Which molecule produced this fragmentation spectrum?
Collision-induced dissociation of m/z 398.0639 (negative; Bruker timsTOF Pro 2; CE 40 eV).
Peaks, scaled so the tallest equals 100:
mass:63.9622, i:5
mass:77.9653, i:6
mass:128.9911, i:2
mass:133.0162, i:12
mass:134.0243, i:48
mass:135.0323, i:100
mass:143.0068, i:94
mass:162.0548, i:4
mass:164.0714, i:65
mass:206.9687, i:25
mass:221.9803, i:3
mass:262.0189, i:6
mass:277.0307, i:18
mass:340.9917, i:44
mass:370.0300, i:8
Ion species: [M-H]-
Mass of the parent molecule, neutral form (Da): 399.0707
What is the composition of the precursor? C18H18ClFNO4S-
The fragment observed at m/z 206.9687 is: C7H5ClFO2S-
Neutral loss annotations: C2H4 (ethylene) to 370.0300
Give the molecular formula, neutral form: C18H19ClFNO4S
So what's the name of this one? 1-(3-chloro-4-fluorophenyl)-N-(6-ethoxy-3,4-dihydro-2H-1-benzopyran-4-yl)methanesulfonamide
Compound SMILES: CCOc1ccc2c(c1)C(NS(=O)(=O)Cc1ccc(F)c(Cl)c1)CCO2
